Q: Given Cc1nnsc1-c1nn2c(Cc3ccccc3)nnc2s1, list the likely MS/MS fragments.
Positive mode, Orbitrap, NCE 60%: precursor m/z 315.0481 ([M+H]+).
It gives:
44.9791|29,58.9947|35,67.0287|25,69.9742|3,70.9946|100,82.9946|14,83.9898|17,84.9850|6,91.0538|89,95.9899|6,114.9666|6,116.0491|5,117.0569|9,118.0648|3,134.0182|4,255.0697|17
